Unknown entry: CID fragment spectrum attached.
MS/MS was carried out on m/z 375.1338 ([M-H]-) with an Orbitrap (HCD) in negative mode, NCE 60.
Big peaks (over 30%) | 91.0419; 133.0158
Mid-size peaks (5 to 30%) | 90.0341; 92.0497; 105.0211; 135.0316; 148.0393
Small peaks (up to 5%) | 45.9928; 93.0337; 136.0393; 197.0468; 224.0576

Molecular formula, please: C22H20N2O4. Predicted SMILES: COc1cccc(C=NNc2ccccc2C(=O)O)c1OCc1ccccc1.
